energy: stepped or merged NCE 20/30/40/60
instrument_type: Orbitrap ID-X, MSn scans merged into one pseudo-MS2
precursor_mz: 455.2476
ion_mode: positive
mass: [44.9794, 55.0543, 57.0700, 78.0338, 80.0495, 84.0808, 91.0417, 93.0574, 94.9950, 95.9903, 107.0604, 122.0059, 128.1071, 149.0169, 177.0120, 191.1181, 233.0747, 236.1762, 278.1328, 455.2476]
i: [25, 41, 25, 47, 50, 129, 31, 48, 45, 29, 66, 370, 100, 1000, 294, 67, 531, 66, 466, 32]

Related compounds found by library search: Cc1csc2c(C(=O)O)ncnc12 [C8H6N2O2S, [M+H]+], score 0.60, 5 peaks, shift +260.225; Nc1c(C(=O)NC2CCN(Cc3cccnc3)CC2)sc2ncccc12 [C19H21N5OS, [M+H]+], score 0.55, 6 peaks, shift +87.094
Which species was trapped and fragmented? [M+H]+
Predicted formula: C25H34N4O2S
Composition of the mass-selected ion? C25H35N4O2S+
Product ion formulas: 278.1328 C14H20N3OS+; 233.0747 C12H13N2OS+; 149.0169 C7H5N2S+
Class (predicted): N-phenylthioureas
Structural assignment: C(CCN(C)C)CC(=O)Nc1ccc(NC(=S)NC(=O)c2ccc(C(C)(C)C)cc2)cc1
Substance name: Tenovin-6
